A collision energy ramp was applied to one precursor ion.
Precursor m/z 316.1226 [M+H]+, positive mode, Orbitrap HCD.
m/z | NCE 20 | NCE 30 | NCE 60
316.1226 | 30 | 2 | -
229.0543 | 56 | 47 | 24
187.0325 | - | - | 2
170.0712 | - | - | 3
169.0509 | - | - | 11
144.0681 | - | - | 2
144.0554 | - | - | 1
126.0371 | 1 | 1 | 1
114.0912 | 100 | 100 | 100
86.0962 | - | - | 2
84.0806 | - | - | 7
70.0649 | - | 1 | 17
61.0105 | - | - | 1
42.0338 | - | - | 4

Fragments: 229.0543 C11H9N4S+; 169.0509 C9H5N4+; 114.0912 C6H12NO+; 70.0649 C4H8N+
Formula: C15H17N5OS
Name: 3-[(2-morpholin-4-ylethyl)thio]-5H-[1,2,4]triazino[5,6-b]indole
Smiles: c1ccc2c(c1)[nH]c1nc(SCCN3CCOCC3)nnc12
